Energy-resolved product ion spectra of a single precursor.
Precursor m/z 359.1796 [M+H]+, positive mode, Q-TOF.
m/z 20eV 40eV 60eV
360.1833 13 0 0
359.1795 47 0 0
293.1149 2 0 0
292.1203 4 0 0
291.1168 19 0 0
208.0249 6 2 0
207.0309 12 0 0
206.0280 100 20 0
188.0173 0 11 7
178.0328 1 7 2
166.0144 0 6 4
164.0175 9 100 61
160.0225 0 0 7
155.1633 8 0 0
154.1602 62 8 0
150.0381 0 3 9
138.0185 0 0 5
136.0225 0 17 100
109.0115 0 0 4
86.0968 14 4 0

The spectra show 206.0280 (C10H8NO2S+) as the strongest signal at low energy, with 136.0225 (C7H6NS+) taking its place at high energy.
formula	C20H26N2O2S
smiles	c1cccc2c1NC(=O)C(CC(=O)N(C1CCCC1)C1CCCC1)S2
name	N,N-dicyclopentyl-2-(3-oxo-3,4-dihydro-2H-1,4-benzothiazin-2-yl)acetamide
